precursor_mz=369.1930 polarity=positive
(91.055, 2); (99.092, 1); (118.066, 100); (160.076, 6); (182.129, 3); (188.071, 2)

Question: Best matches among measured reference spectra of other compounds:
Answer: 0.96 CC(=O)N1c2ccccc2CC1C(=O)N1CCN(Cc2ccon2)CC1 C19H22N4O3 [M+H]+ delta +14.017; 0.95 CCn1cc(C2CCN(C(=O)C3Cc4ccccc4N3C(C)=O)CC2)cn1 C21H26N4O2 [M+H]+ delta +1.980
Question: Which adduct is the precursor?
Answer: [M+H]+
Question: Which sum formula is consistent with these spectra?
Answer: C20H24N4O3
Question: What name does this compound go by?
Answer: 1-[(2S)-2-{4-[(3-methyl-1,2-oxazol-5-yl)methyl]piperazine-1-carbonyl}-2,3-dihydro-1H-indol-1-yl]ethan-1-one
Question: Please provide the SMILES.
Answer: CC(=O)N1c2ccccc2CC1C(=O)N1CCN(Cc2cc(C)no2)CC1
Question: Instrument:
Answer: Bruker timsTOF Pro 2
Question: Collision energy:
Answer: 40 eV
Question: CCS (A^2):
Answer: 186.8
